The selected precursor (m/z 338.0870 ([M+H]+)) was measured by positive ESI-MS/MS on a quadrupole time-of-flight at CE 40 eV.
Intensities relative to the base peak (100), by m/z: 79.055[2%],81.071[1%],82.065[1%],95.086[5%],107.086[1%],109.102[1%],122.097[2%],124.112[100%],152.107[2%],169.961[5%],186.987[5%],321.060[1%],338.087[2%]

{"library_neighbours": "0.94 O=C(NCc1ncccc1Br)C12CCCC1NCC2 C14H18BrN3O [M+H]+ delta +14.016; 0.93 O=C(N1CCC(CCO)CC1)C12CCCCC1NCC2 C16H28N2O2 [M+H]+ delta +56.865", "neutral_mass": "337.0790", "formula": "C15H20BrN3O", "fragments": "186.987 C6H8BrN2+, 169.961 C6H5BrN+, 124.112 C8H14N+, 95.086 C7H11+", "rdbe": "7", "smiles": "O=C(NCc1ncccc1Br)C12CCCCC1NCC2"}
